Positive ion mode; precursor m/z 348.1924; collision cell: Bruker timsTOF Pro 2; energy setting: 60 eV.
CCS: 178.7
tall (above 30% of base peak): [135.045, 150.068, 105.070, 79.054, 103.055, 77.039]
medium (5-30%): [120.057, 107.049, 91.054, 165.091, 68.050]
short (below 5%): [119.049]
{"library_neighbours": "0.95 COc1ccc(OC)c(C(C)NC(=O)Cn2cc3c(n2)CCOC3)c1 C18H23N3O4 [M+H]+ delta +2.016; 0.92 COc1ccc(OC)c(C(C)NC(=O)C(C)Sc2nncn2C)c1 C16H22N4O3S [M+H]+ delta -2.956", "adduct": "[M+H]+", "candidate_formulas": "C10H27ClFN7O3 (+1.0 ppm), C18H25N3O4 (+1.8 ppm), C16H22FN7O (-5.4 ppm), C14H21N9O2 (+9.5 ppm); 34 CHNOPSFCl formulas within 10 ppm", "formula": "C18H25N3O4", "precursor_ion": "C18H26N3O4+", "fragments": "150.068 C7H8N3O+; 135.045 C8H7O2+; 105.070 C8H9+; 103.055 C8H7+; 79.054 C6H7+", "smiles": "COc1ccc(OC)c(C(C)NC(=O)N(C)Cc2c(C)noc2C)c1"}
